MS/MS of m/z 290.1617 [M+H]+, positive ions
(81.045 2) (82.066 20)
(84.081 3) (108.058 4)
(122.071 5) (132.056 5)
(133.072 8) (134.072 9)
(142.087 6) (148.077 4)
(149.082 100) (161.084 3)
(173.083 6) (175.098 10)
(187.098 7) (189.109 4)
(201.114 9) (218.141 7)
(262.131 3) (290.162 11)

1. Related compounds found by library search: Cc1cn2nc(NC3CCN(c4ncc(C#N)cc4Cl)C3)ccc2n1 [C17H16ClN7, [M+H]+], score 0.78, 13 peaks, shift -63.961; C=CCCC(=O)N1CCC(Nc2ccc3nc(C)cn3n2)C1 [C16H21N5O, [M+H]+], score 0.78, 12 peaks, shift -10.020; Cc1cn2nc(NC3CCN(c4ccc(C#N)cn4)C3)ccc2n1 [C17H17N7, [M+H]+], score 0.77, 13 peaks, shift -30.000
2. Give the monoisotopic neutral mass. 289.1539
3. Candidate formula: C14H19N5O2
4. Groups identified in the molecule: amide; methoxy; pyrrolidine; imidazole
5. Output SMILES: COCC(=O)N1CCC(Nc2ccc3nc(C)cn3n2)C1
6. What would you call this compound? 2-methoxy-1-[3-({2-methylimidazo[1,2-b]pyridazin-6-yl}amino)pyrrolidin-1-yl]ethan-1-one
7. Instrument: Bruker timsTOF Pro 2
8. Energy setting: 40 eV
9. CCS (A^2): 171.0
